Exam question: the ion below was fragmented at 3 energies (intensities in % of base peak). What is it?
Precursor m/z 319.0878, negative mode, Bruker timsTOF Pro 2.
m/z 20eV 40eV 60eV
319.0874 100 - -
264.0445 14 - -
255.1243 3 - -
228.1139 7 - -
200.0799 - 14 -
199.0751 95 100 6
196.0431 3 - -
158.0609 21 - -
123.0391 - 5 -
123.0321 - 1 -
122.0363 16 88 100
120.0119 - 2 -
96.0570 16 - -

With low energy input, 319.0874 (C14H15N4O3S-) is the prominent product ion; with high energy input, 122.0363 (C5H4N3O-) is.
Adduct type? [M-H]-. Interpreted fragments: 264.0445 C11H10N3O3S-; 122.0363 C5H4N3O-; 96.0570 C4H6N3-. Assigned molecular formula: C14H16N4O3S. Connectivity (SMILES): O=S(=O)(NC1CC1)c1cccc(C(=O)Nc2n[nH]cc2C)c1.
